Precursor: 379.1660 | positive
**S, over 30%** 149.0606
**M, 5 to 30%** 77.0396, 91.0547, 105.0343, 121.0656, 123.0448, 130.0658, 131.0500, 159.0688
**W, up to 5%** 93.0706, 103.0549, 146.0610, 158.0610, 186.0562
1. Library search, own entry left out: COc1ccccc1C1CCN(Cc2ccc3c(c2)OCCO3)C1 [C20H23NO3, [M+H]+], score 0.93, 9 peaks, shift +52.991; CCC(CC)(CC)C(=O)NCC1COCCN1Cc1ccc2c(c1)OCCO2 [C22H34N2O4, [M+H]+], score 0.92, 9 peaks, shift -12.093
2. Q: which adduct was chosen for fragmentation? [M+H]+
3. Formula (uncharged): C22H22N2O4
4. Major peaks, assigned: 159.0688 C10H9NO+; 149.0606 C9H9O2+; 123.0448 C7H7O2+; 121.0656 C8H9O+; 77.0396 C6H5+
5. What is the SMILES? CCN(Cc1ccc2c(c1)OCCO2)C(=O)Cn1ccc(=O)c2ccccc21
6. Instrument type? Bruker timsTOF Pro 2
7. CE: 60 eV
8. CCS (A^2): 189.8
